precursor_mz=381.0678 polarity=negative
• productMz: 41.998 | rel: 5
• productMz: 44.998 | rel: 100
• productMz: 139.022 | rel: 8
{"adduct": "[M+HCOO]-", "formula": "C16H17ClN2O2S", "fragments": "139.022 C7H7OS-; 41.998 CNO-", "smiles": "CC(=O)c1ccc(CCNC(=O)NCc2ccc(Cl)cc2)s1", "instrument": "Orbitrap ID-X", "collision_energy": "60% (normalized)"}
